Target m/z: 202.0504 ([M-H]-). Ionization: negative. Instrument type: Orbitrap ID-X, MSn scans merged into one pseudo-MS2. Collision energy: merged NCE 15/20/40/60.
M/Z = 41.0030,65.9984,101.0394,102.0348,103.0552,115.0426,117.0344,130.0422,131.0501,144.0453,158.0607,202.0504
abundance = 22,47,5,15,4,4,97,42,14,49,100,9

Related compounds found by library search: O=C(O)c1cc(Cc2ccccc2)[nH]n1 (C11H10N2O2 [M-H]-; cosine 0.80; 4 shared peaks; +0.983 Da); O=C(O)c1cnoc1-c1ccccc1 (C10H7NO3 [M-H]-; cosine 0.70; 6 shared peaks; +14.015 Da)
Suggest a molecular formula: C11H9NO3
Candidate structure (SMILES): c1ccccc1-c1onc(C)c1C(=O)O
